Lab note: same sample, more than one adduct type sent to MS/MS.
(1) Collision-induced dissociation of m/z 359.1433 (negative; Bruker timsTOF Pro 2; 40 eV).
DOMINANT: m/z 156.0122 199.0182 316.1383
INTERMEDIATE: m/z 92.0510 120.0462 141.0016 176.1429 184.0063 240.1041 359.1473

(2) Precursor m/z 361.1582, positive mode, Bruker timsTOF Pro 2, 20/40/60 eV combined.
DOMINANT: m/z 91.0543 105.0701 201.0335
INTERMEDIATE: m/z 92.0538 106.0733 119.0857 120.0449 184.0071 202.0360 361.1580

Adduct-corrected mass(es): 360.1506 from 359.1433 as [M-H]-; 360.1509 from 361.1582 as [M+H]+.
- Molecular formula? C19H24N2O3S
- Main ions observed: from the [M-H]- precursor, 316.1383 C18H22NO2S-; 199.0182 C7H7N2O3S-; 184.0063 C7H6NO3S-; 156.0122 C6H6NO2S-; 141.0016 C6H5O2S-
- Compound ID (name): 3-[(2-benzyl-3-methylbutyl)sulfamoyl]benzamide
- SMILES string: CC(C)C(CNS(=O)(=O)c1cccc(C(N)=O)c1)Cc1ccccc1
